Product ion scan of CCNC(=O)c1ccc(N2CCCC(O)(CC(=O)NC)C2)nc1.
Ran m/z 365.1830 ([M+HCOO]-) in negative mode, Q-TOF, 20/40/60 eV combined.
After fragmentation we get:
246.1257 (999, C13H16N3O2-), 175.0876 (408, C10H11N2O-), 319.1764 (186, C16H23N4O3-), 76.0188 (23, C5H2N-)
